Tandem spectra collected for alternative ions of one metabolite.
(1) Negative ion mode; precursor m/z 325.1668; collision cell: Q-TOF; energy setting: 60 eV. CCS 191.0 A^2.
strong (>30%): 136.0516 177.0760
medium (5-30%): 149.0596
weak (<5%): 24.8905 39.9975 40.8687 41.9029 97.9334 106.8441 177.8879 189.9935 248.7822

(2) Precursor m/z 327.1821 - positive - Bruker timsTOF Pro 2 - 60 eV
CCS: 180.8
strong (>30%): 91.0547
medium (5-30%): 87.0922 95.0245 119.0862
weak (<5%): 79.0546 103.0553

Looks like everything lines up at 326.1741 from 325.1668 as [M-H]-, 326.1748 from 327.1821 as [M+H]+ neutral.
1. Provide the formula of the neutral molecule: C18H22N4O2
2. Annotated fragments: from the [M+H]+ precursor, 119.0862 C9H11+, 95.0245 C4H3N2O+, 87.0922 C4H11N2+
3. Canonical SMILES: CC(C)(C(=O)N1CCN(C(=O)c2cn[nH]c2)CC1)c1ccccc1
